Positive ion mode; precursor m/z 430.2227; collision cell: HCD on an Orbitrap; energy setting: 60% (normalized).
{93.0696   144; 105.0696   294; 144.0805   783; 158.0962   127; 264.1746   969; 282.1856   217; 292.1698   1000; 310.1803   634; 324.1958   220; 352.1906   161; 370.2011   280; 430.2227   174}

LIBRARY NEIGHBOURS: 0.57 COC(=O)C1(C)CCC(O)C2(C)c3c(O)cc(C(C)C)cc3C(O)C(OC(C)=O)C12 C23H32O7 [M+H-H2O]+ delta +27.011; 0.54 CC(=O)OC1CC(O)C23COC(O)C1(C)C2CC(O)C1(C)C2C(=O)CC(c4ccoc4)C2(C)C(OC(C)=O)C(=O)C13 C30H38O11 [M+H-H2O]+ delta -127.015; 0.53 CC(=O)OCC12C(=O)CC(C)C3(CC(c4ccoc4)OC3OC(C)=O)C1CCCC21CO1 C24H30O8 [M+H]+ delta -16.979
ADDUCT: [M+H]+
NEUTRAL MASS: 429.2151
FORMULA: C24H31NO6
PRECURSOR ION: C24H32NO6+
FRAGMENTS: 310.1803 C20H24NO2+; 292.1698 C20H22NO+; 264.1746 C19H22N+
CLASS: Lipids and lipid-like molecules > Prenol lipids
SMILES: C=C1CC23CC4C5C6(C)CC(OC(C)=O)CC57C2C(O)C1C(OC(C)=O)C3(O)C7N4C6
NAME: Guan-fu base A
